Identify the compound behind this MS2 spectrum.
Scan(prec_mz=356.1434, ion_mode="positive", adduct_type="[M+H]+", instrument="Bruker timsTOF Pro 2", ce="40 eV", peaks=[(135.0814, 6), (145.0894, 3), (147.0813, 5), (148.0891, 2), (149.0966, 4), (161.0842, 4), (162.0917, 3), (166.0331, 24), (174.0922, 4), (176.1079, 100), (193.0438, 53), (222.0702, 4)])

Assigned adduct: [M+H]+. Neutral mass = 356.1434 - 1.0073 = 355.1361 Da.
Taking C19H21N3O2S from the 73 candidates at 10 ppm (+1.9 ppm error, RDBE 11).
How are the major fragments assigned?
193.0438 C9H9N2OS+, loss of C10H13NO
176.1079 C11H14NO+, loss of C8H8N2OS
174.0922 C11H12NO+, loss of C8H10N2OS
147.0813 C10H11O+, loss of C9H11N3OS
135.0814 C9H11O+, loss of C10H11N3OS
Cleavage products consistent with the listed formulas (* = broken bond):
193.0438 *Cc1nc2sc(C)c(C)c2c(=O)[nH]1
176.1079 *CN1CCc2ccc(OC)cc2C1
174.0922 *CN1CCc2ccc(OC)cc2C1
147.0813 *CCc1ccc(OC)cc1C*
Output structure COc1ccc2c(c1)CN(Cc1nc3sc(C)c(C)c3c(=O)[nH]1)CC2, formula C19H21N3O2S.
